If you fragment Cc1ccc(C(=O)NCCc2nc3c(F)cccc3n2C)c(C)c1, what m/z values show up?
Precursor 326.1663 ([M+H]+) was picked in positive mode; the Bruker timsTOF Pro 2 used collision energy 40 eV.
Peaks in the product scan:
strong (>30%): 105.0709 133.0656 [C9H9O+] 177.0834 [C10H10FN2+]
weak (<5%): 77.0402 79.0556 103.0552
Collision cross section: 179.3
